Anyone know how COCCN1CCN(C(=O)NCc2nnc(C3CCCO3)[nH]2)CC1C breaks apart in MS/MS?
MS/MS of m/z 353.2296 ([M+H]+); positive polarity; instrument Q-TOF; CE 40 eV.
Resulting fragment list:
Mz = { 84.0813,102.0920,127.1237,134.0721,152.0831,153.1034,159.1502,177.0773,185.1292,188.0718,189.0748,195.0882 };
I = { 0.042,0.134,0.177,0.088,0.099,0.111,1.000,0.033,0.090,0.099,0.082,0.132 };
